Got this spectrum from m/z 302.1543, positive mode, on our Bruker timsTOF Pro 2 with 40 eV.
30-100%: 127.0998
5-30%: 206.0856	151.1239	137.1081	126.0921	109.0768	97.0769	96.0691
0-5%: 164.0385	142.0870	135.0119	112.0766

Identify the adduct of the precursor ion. [M+H]+
If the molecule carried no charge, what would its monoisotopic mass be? 301.1460
What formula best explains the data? C13H23N3O3S
What's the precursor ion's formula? C13H24N3O3S+
Major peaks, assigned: 127.0998 C7H13NO+; 126.0921 C7H12NO+; 109.0768 C6H9N2+
Structure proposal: Cc1cc(C)n(CC(C)CNC(=O)C(C)S(C)(=O)=O)n1
Name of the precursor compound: N-[3-(3,5-dimethyl-1H-pyrazol-1-yl)-2-methylpropyl]-2-methanesulfonylpropanamide
